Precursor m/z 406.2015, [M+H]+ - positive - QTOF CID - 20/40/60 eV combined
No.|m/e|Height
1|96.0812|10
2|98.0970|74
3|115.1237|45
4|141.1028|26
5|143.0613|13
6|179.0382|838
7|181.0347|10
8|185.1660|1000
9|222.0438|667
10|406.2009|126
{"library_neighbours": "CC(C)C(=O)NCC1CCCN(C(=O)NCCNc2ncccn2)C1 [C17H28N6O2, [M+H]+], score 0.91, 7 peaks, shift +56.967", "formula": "C20H28ClN5O2", "fragments": "222.0438 C10H9ClN3O+, 185.1660 C10H21N2O+, 179.0382 C9H8ClN2+", "name": "3-(butanamidomethyl)-N-[(7-chloro-1-methyl-1H-1,3-benzodiazol-2-yl)methyl]piperidine-1-carboxamide", "smiles": "CCCC(=O)NCC1CCCN(C(=O)NCc2nc3cccc(Cl)c3n2C)C1"}
